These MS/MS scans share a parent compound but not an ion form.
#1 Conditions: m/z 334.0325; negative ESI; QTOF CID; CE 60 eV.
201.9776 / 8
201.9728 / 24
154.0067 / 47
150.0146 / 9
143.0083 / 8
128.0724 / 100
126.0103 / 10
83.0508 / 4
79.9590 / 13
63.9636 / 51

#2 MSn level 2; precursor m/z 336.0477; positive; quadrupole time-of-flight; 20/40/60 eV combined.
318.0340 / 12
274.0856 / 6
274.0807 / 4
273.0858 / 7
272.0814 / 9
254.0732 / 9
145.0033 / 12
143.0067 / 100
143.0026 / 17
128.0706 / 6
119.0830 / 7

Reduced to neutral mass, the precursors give 335.0398 from 334.0325 as [M-H]-, 335.0404 from 336.0477 as [M+H]+.
FORMULA	C13H15ClFNO4S
FRAGMENTS	from the [M-H]- precursor, 201.9728 C7H5ClNO2S-, 143.0083 C7H5ClF-, 128.0724 C6H10NO2-, 79.9590 O3S-, 63.9636 O2S-
SMILES	O=C(O)C1CCCN(S(=O)(=O)Cc2c(F)cccc2Cl)C1
